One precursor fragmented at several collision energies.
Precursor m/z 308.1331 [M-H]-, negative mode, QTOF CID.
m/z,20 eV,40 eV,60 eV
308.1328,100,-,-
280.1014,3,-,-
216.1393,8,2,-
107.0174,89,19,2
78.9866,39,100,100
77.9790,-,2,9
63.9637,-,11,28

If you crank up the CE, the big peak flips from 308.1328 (C16H22NO3S-) to 78.9866 (CH3O2S-).
Best-fit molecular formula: C16H23NO3S
Suggested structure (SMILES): CCS(=O)(=O)CC(=O)NC(c1ccccc1)C1CCCC1
